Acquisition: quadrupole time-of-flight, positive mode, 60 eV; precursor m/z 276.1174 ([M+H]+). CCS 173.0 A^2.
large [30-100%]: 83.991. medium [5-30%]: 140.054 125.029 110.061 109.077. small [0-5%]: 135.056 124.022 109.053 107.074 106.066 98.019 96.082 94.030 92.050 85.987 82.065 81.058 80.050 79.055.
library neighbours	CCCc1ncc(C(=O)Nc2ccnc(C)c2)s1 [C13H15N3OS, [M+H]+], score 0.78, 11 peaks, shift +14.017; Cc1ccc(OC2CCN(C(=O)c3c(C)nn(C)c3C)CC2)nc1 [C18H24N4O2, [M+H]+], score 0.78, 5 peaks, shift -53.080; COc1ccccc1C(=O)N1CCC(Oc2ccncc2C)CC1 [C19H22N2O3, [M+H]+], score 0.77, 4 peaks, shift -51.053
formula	C14H17N3OS
fragments	140.054 C7H10NS+, 135.056 C7H7N2O+, 125.029 C6H7NS+, 109.077 C6H9N2+, 83.991 C3H2NS+
smiles	Cc1cc(NC(=O)c2cnc(C(C)(C)C)s2)ccn1
